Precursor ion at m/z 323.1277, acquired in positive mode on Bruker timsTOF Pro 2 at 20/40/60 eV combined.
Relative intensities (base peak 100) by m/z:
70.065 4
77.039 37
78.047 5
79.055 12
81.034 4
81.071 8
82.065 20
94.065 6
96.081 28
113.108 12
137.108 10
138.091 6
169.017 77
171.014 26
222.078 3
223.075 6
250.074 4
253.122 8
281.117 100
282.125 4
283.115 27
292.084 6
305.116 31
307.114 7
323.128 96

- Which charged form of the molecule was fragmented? [M+H]+
- Neutral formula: C15H19ClN4O2
- Predicted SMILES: CN1CC2CCC(CC1=O)N2C(=O)c1[nH]nc(C2CC2)c1Cl
